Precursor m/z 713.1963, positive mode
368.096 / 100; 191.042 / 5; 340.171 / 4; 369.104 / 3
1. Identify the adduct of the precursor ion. [2M+Na]+
2. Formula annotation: C13H14F3N5O3
3. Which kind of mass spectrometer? Bruker timsTOF Pro 2
4. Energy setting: 20/40/60 eV combined
5. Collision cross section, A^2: 249.5
